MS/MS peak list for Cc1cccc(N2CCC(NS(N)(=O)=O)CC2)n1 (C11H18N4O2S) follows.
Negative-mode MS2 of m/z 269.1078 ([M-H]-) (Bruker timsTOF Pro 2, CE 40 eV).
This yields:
63.965 [3]
77.966 [34] NO2S-
78.975 [60] HNO2S-
94.993 [100] H3N2O2S-
CCS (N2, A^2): 168.3
